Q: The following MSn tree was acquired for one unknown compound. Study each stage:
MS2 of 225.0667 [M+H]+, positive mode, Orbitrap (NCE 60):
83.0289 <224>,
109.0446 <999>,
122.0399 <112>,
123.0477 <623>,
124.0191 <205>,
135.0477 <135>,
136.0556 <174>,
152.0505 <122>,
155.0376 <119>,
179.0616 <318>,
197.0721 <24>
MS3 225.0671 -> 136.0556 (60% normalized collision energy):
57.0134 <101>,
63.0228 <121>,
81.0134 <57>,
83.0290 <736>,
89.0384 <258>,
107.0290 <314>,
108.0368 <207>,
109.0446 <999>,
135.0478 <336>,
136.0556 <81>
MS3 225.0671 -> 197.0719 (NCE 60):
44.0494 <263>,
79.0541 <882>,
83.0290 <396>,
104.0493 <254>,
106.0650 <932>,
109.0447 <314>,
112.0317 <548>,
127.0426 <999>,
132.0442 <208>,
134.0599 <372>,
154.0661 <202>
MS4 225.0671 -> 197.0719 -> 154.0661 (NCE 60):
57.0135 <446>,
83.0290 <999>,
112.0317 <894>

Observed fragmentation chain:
C10H10FN2O3+ -(C2H3NO3)-> C8H7FN+
C10H10FN2O3+ -(CO)-> C9H10FN2O2+ -(CHNO)-> C8H9FNO+
1. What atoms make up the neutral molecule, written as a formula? C10H9FN2O3
2. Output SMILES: O=C(O)c1cc(N2CCNC2=O)ccc1F
3. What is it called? 2-fluoro-5-(2-oxoimidazolidin-1-yl)benzoic acid
